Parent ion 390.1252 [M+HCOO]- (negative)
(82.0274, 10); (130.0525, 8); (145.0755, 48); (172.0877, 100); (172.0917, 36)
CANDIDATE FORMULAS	C16H19N5O2S (+3.0 ppm), C12H25ClFN3O3S (-5.6 ppm), C10H22Cl2FN7O (+6.7 ppm), C13H29ClNO3PS (-7.0 ppm), C14H29Cl2NO2S (-7.6 ppm); 66 CHNOPSFCl formulas within 10 ppm
FORMULA	C16H19N5O2S
SMILES	CCc1ccccc1-n1cnnc1SCC(=O)NC1CNC(=O)C1
INSTRUMENT	Bruker timsTOF Pro 2
COLLISION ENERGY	60 eV
CCS	186.6
